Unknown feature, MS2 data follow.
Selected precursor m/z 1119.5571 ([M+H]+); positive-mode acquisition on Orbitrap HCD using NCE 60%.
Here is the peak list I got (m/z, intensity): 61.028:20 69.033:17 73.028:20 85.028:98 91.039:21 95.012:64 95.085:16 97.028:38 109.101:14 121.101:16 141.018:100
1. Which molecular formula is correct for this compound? C54H86O24
2. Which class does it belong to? Prenol lipids / Terpene glycosides
3. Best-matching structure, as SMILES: CC1(C)CCC2(C(=O)OC3OC(CO)C(O)C(O)C3O)CCC3(C)C(=CCC4C5(C)CCC(OC6OC(C(=O)O)C(OC7OC(CO)C(O)C(O)C7O)C(OC7OC(CO)C(O)C(O)C7O)C6O)C(C)(C)C5CCC43C)C2C1
